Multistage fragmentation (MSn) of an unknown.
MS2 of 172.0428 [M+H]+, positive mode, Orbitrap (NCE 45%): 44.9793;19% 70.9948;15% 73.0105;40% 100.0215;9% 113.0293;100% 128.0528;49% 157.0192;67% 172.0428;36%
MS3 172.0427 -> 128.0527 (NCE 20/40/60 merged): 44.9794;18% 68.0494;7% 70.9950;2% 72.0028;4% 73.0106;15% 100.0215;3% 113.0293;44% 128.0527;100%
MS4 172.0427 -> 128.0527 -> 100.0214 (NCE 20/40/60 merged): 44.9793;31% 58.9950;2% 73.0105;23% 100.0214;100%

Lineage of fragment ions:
C7H10NO2S+ -(CO2)-> C6H10NS+ -(C2H4)-> C4H6NS+
1. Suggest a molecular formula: C7H9NO2S
2. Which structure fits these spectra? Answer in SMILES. CCc1nc(C)c(C(=O)O)s1
